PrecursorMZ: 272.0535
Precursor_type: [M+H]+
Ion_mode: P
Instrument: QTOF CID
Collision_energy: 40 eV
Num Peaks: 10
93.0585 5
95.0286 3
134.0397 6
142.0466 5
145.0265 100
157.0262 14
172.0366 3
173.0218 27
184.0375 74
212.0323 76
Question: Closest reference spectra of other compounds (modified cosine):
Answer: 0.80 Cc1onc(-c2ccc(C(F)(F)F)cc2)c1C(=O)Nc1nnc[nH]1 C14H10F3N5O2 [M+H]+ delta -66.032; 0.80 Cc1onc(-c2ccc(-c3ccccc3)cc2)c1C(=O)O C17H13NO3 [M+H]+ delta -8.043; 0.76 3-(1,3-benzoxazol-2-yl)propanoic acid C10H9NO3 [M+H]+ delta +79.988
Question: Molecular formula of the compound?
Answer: C12H8F3NO3
Question: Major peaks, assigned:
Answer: 212.0323 C10H5F3NO+; 184.0375 C9H5F3N+; 145.0265 C7H4F3+
Question: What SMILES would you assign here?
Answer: Cc1onc(-c2ccc(C(F)(F)F)cc2)c1C(=O)O
